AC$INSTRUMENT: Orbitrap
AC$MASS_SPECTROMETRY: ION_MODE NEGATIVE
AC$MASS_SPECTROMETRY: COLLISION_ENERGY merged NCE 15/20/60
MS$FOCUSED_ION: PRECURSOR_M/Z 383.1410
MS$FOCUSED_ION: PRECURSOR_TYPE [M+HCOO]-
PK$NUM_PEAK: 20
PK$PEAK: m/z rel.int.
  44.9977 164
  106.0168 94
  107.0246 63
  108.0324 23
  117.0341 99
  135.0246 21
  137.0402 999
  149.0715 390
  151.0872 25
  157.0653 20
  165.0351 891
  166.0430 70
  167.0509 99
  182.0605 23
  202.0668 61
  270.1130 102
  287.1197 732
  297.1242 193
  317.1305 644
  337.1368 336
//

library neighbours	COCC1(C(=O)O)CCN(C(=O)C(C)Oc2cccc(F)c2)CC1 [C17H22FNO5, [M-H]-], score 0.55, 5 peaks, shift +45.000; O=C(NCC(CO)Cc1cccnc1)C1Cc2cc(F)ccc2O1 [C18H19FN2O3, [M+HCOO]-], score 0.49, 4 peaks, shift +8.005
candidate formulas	C12H20F6N2O2 (-0.3 ppm), C13H27N2O4PS (-0.3 ppm), C14H24ClF5O (-2.3 ppm), C17H20F2N2O3 (-4.1 ppm), C9H21F3N4O6 (+4.4 ppm); 28 CHNOPSFCl formulas within 5 ppm
formula	C17H20F2N2O3
rdbe	8
smiles	CC(C)N1C(=O)CCC1C(=O)NC1(c2c(F)cccc2F)COC1
